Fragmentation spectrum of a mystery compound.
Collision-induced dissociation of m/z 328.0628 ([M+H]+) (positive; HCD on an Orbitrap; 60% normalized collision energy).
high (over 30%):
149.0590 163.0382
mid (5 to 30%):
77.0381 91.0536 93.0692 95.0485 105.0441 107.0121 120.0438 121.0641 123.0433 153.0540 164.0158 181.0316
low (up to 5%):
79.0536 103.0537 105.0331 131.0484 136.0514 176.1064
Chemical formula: C17H13NO4S
Tentative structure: O=C(CSc1nc2ccccc2o1)c1ccc2c(c1)OCCO2
